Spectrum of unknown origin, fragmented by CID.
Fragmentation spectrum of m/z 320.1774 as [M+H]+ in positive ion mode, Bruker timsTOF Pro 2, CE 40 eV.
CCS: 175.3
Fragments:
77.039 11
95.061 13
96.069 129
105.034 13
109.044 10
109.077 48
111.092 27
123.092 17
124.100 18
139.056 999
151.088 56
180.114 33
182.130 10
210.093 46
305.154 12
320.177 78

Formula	C17H22FN3O2
Smiles	COc1ccc(CN(C)C(=O)Cn2ccnc2C(C)C)cc1F
